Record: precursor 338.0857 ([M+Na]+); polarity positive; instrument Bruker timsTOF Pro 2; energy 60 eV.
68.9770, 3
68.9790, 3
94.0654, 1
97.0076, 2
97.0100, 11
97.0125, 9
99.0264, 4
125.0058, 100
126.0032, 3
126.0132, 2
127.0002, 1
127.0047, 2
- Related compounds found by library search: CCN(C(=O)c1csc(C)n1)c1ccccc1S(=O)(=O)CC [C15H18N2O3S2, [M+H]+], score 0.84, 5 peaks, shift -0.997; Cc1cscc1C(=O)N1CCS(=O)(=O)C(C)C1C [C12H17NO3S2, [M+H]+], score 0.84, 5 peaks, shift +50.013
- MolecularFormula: C14H21NO3S2
- Fragmentation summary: 125.0058 C6H5OS+, 99.0264 C5H7S+, 97.0100 C5H5S+
- If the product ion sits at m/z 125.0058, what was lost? C8H16NNaO2S
- Structure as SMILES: c1scc(C)c1C(=O)N(C)C1CCCCC1S(C)(=O)=O
